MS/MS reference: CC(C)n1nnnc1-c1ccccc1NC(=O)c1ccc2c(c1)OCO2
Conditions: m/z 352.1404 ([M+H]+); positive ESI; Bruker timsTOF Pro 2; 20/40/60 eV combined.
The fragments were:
strong (>30%): 149.0241
medium (5-30%): 121.0290
Collision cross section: 183.0
